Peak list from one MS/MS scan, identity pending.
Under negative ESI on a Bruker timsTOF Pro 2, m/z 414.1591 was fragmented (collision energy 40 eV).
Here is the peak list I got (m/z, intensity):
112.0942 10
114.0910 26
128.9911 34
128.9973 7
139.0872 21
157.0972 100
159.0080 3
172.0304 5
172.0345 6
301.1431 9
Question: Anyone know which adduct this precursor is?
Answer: [M+HCOO]-
Question: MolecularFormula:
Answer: C18H25ClFN3O2
Question: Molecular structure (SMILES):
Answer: CN1CCC(NC(=O)NCC2CCC(O)C2)C1c1ccc(Cl)c(F)c1
Question: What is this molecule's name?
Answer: 3-[2-(4-chloro-3-fluorophenyl)-1-methylpyrrolidin-3-yl]-1-[(3-hydroxycyclopentyl)methyl]urea
